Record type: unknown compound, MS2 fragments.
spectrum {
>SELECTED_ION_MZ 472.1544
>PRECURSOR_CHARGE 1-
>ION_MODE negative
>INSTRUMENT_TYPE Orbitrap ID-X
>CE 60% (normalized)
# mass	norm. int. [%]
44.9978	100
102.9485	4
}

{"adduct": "[M+HCOO]-", "precursor_ion": "C23H26N3O6S-", "formula": "C22H25N3O4S", "groups": "amide; ketone; aniline nitrogen; sulfonamide; benzene ring; piperazine", "smiles": "CC(=O)c1ccc(N2CCN(C(=O)c3cccc(N4CCCS4(=O)=O)c3)CC2)cc1"}
